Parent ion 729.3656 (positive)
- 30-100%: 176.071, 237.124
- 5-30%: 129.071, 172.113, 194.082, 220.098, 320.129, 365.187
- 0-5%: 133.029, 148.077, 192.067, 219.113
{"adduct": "[2M+H]+", "neutral_mass": "364.1787", "formula": "C22H24N2O3", "precursor_ion": "C44H49N4O6+", "smiles": "CN(C)C(=O)c1cccc(C(=O)N2CCOC3(CCc4ccccc43)C2)c1", "instrument": "Bruker timsTOF Pro 2", "collision_energy": "60 eV", "ccs": "265.2"}
